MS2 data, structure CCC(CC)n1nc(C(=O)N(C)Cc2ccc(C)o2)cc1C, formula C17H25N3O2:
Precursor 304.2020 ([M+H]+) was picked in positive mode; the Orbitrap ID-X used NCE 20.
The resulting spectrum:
95.0488 999
140.0816 85
197.1283 340
210.1600 990
263.1180 32
